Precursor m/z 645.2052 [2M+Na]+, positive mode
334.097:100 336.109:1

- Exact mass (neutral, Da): 311.1070
- Formula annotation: C17H14FN3O2
- Precursor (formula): C34H28F2N6NaO4+
- Instrument: Bruker timsTOF Pro 2
- CE: 20 eV
- CCS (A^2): 242.2
